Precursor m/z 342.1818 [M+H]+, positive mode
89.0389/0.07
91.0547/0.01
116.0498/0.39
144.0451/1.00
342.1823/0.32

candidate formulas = C14H26F3N3OS (-1.0 ppm), C13H29Cl2N5O (-1.2 ppm), C19H23N3O3 (+1.7 ppm), C13H25F2N3O5 (-5.0 ppm), C14H29FNO5P (-6.5 ppm); 40 CHNOPSFCl formulas within 10 ppm
formula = C19H23N3O3
fragments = 144.0451 C9H6NO+, 116.0498 C8H6N+
smiles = NC(=O)C1CCOC1C1CCN(C(=O)c2cc3ccccn3c2)CC1
instrument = Bruker timsTOF Pro 2
collision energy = 20/40/60 eV combined
ccs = 183.2
